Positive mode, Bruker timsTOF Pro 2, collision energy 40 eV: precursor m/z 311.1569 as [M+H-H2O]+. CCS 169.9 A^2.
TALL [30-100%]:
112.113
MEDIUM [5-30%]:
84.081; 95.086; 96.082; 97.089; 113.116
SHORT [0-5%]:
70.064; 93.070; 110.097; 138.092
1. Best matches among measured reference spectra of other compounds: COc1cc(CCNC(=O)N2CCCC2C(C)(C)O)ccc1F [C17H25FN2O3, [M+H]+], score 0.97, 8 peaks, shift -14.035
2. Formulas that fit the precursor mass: C17H26FO3P (-0.5 ppm), C16H22F2N2O3 (+1.0 ppm), C16H25FN2O2S (-5.8 ppm), C11H25FN4O4S (+6.5 ppm), C9H25FN8S2 (-7.8 ppm); 43 CHNOPSFCl formulas within 10 ppm
3. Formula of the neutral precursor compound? C16H22F2N2O3
4. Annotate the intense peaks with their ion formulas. 112.113 C7H14N+, 97.089 C6H11N+, 84.081 C5H10N+
5. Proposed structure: C1CC(C(C)(C)O)N(C(=O)NCCOc2ccc(F)cc2F)C1
6. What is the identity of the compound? N-[2-(2,4-difluorophenoxy)ethyl]-2-(2-hydroxypropan-2-yl)pyrrolidine-1-carboxamide
